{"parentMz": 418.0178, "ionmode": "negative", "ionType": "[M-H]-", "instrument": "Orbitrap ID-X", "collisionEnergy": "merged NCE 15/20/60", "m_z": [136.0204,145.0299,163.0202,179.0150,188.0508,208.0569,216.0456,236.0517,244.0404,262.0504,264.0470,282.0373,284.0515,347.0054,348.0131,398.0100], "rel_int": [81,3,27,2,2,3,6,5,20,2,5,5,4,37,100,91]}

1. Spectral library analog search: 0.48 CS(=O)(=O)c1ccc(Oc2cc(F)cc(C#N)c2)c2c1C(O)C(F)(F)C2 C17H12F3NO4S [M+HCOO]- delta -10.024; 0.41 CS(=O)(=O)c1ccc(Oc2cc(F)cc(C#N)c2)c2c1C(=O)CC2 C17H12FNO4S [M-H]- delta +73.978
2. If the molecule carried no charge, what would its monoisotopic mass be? 419.0251
3. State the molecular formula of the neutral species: C17H10F5NO4S
4. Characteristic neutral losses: FH (hydrogen fluoride) to 398.0100
5. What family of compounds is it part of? Organic oxygen compounds > Organooxygen compounds > Ethers
6. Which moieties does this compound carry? sulfone, alcohol, nitrile, benzene ring, aryl fluoride
7. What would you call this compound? (Rac)-PT2399
8. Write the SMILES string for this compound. N#Cc1cc(F)cc(Oc2ccc(S(=O)(=O)C(F)F)c3c2CC(F)(F)C3O)c1
